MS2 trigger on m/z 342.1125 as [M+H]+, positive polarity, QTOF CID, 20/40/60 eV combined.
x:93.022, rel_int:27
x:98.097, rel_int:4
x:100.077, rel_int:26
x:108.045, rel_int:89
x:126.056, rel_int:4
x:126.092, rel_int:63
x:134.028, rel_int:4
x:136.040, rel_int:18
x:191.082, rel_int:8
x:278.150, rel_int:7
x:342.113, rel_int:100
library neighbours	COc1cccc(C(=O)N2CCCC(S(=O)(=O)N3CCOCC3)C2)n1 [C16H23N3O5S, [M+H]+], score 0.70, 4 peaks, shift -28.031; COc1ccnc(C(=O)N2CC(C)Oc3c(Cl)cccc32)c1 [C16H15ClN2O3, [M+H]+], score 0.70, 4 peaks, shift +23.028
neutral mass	341.1045
formula	C14H19N3O5S
fragments	191.082 C10H11N2O2+, 136.040 C7H6NO2+, 134.028 C4H8NO2S+, 108.045 C6H6NO+, 93.022 C5H3NO+
name	4-{[1-(6-methoxypyridine-2-carbonyl)azetidin-3-yl]sulfonyl}morpholine
smiles	COc1cccc(C(=O)N2CC(S(=O)(=O)N3CCOCC3)C2)n1
